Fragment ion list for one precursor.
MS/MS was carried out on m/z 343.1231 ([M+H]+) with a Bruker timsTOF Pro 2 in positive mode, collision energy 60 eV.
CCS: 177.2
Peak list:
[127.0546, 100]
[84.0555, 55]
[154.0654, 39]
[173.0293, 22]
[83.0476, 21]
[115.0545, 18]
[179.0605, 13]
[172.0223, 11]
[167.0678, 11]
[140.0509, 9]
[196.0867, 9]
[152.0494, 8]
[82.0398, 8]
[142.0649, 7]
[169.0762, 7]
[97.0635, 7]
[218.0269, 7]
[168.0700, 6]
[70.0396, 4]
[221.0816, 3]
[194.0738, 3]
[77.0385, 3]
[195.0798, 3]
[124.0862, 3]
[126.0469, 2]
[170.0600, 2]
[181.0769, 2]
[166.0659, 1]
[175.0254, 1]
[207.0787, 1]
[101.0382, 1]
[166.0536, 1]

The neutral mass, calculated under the [M+H]+ assumption, is 343.1231 - 1.0073 = 342.1158 Da.
With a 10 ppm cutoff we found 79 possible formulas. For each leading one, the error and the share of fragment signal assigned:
C12H13F3N8O -1.8 ppm, 95%
C17H18N4O2S +2.3 ppm, 100%
C22H15FN2O -3.0 ppm, 93%
C17H18N4O2S (+2.3 ppm, RDBE 11) gives the best fit to the product ions.
Product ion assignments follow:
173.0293 C10H7NS+, loss of C7H12N3O2
172.0223 C10H6NS+, loss of C7H13N3O2
154.0654 C11H8N+, loss of C6H11N3O2S
127.0546 C10H7+, loss of C7H12N4O2S
84.0555 C3H6N3+, loss of C14H13NO2S
Explained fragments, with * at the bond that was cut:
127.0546 *c1cccc2cccc(*)c12
All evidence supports C17H18N4O2S with the connectivity c1(CN2c3cccc4cccc(c34)S2(=O)=O)ncnn1CC(C)C.
